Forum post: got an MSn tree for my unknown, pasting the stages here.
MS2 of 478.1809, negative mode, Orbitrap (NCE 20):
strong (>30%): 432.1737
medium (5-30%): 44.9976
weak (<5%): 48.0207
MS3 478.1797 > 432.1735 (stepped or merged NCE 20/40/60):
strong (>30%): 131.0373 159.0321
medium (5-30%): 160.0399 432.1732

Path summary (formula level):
C26H28N3O4S- -(CH2O2)-> C25H26N3O2S-
adduct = [M+HCOO]-
formula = C25H27N3O2S
class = Piperazines
smiles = O=c1ccc2ccc(OCCCCN3CCN(c4cccc5sccc45)CC3)cc2[nH]1
name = Brexpiprazole
